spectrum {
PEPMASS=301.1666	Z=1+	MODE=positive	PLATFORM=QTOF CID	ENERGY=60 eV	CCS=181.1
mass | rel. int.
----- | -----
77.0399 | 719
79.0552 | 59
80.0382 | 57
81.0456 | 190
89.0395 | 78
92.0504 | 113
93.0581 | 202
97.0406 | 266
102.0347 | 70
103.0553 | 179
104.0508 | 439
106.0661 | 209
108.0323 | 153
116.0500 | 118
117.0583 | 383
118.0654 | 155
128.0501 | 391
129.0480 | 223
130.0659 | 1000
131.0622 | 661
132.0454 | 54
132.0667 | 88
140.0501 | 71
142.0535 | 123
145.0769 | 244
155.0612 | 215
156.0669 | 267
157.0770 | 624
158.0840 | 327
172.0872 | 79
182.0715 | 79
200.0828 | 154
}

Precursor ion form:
[M+H]+
What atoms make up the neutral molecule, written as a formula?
C16H20N4O2
Diagnostic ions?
77.0399 = phenyl
Any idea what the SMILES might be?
Cc1nn(-c2ccccc2)cc1NC(=O)NC1CCCOC1
